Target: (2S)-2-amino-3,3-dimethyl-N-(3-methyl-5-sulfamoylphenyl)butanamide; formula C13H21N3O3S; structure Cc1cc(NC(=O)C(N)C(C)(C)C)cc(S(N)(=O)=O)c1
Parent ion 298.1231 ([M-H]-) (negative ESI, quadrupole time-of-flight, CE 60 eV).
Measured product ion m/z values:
peak_list:
- mass_to_charge: 63.9626
  I: 7
  label: "O2S-"
- mass_to_charge: 71.0245
  I: 6
  label: "C2H3N2O-"
- mass_to_charge: 79.9808
  I: 100
  label: "H2NO2S-"
- mass_to_charge: 80.0505
  I: 18
  label: "C5H6N-"
- mass_to_charge: 105.0590
  I: 41
  label: "C7H7N-"
- mass_to_charge: 121.0773
  I: 36
- mass_to_charge: 122.0604
  I: 5
- mass_to_charge: 131.0603
  I: 6
  label: "C8H7N2-"
- mass_to_charge: 132.0449
  I: 7
  label: "C8H6NO-"
- mass_to_charge: 145.0532
  I: 9
  label: "C9H7NO-"
- mass_to_charge: 161.0716
  I: 24
  label: "C9H9N2O-"
- mass_to_charge: 169.0204
  I: 7
  label: "C7H7NO2S-"
- mass_to_charge: 184.0318
  I: 4
  label: "C7H8N2O2S-"
- mass_to_charge: 185.0391
  I: 24
  label: "C7H9N2O2S-"
- mass_to_charge: 218.1422
  I: 4
  label: "C13H18N2O-"
- mass_to_charge: 225.0331
  I: 4
  label: "C9H9N2O3S-"
Collision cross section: 175.9
